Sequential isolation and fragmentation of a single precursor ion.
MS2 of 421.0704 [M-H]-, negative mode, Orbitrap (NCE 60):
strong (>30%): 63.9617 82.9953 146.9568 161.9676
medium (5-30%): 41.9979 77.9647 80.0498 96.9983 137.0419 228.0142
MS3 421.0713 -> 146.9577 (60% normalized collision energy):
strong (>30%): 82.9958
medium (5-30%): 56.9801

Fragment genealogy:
C19H21N2O3S3- -(C15H18N2OS)-> C4H3O2S2-
{"formula": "C19H22N2O3S3", "smiles": "c12cc(C(=O)N3CC4CC3CC4NS(=O)(=O)c3cccs3)sc1CCCC2", "name": "N-[2-(4,5,6,7-TETRAHYDRO-1-BENZOTHIOPHENE-2-CARBONYL)-2-AZABICYCLO[2.2.1]HEPTAN-5-YL]THIOPHENE-2-SULFONAMIDE"}
